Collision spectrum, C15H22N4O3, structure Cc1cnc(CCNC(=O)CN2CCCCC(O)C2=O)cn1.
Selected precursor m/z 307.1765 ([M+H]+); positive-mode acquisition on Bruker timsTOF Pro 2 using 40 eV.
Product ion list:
70.066 [3.1%] C4H8N+
85.066 [10.9%] C5H9O+
96.082 [2.6%] C6H10N+
114.092 [100.0%] C6H12NO+
121.077 [4.9%] C7H9N2+
142.087 [41.3%] C7H12NO2+
170.082 [8.8%] C8H12NO3+
CCS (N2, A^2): 165.4
